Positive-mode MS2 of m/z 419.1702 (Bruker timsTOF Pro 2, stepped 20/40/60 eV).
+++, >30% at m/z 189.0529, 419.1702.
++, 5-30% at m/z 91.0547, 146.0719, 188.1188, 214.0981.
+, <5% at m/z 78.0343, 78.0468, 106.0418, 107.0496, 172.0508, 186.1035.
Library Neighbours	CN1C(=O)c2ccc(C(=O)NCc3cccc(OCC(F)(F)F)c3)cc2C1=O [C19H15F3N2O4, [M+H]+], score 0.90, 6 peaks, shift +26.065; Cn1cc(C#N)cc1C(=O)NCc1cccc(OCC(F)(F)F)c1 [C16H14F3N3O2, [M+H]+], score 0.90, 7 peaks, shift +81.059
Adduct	[M+H]+
Neutral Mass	418.1617
Formula	C21H21F3N4O2
Fragments	189.0529 C9H8F3O+, 172.0508 C9H6N3O+, 107.0496 C7H7O+, 91.0547 C7H7+, 78.0343 C5H4N+
Smiles	CC(C)c1c(C(=O)NCc2cccc(OCC(F)(F)F)c2)cnn1-c1ccccn1
